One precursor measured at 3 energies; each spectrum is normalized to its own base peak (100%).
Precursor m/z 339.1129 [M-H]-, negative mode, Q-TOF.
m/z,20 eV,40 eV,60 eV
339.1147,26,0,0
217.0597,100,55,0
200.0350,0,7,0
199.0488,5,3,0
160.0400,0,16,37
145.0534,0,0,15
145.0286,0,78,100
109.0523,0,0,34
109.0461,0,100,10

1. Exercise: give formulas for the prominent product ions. 217.0597 C9H8F3N2O-, 145.0534 C9H7NO-, 109.0461 C7H6F-
2. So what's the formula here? C17H16F4N2O
3. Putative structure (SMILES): c1ccc(NCC(=O)NCCc2ccc(F)cc2)cc1C(F)(F)F
4. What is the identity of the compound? N-[2-(4-fluorophenyl)ethyl]-2-{[3-(trifluoromethyl)phenyl]amino}acetamide
